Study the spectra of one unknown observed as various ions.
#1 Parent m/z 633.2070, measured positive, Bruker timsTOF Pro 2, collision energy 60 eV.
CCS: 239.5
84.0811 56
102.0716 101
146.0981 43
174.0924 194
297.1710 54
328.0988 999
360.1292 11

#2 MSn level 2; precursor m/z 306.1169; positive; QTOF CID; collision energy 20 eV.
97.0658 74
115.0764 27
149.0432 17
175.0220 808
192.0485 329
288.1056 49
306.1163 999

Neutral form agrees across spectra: 305.1089 from 633.2070 as [2M+Na]+, 305.1096 from 306.1169 as [M+H]+.
- Chemical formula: C16H19NO3S
- Main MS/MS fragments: from the [M+H]+ precursor, 288.1056 C16H18NO2S+; 192.0485 C10H10NOS+; 175.0220 C10H7OS+; 97.0658 C6H9O+
- Which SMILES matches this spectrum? c1(C(=O)NC2(CCO)CCOC2)cc2cc(C)ccc2s1
